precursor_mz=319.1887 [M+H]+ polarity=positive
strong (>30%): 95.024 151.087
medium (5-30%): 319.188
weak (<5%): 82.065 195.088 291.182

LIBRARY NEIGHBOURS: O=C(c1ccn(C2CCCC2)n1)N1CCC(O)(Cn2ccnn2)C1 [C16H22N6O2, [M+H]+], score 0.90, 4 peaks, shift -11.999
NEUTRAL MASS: 318.1804
FORMULA: C15H22N6O2
FRAGMENTS: 195.088 C8H11N4O2+, 151.087 C8H11N2O+, 95.024 C4H3N2O+, 82.065 C5H8N+
NAME: 1-[1-(2-methylpropyl)-1H-pyrazole-4-carbonyl]-3-[(1H-1,2,3-triazol-1-yl)methyl]pyrrolidin-3-ol
SMILES: CC(C)Cn1cc(C(=O)N2CCC(O)(Cn3ccnn3)C2)cn1
INSTRUMENT: Bruker timsTOF Pro 2
COLLISION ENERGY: 20/40/60 eV combined
CCS: 177.0
